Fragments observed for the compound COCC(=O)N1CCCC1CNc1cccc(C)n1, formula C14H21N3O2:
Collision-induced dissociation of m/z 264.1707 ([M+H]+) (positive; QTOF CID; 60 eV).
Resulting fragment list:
[65.038,144][C5H5+] [80.050,126][C5H6N+] [82.065,104][C5H8N+] [84.081,432][C5H10N+] [92.050,1000][C6H6N+]
[96.081,416][C6H10N+] [98.096,177][C6H12N+] [109.076,255][C6H9N2+] [121.076,218][C7H9N2+] [126.092,108][C7H12NO+]
[133.077,445][C8H9N2+] [145.076,103][C9H9N2+] [146.085,120][C9H10N2+] [147.091,216][C9H11N2+] [156.102,163][C8H14NO2+]
[214.133,135][C13H16N3+]
Ion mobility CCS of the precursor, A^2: 159.2
